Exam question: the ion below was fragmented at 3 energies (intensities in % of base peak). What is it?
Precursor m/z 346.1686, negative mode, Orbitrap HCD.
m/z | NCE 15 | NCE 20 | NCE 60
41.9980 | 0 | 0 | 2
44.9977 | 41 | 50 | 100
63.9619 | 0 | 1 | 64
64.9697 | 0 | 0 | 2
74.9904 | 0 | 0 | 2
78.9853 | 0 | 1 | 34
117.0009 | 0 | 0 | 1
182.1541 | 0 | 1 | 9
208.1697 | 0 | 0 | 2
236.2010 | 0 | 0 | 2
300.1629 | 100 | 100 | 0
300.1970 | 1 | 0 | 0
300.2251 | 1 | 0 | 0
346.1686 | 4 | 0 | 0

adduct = [M+HCOO]-
fragments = 300.1629 C15H26NO3S-; 78.9853 CH3O2S-; 63.9619 O2S-
formula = C15H27NO3S
smiles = CCCCC1CCC(C(=O)NC2CCS(=O)(=O)C2)CC1
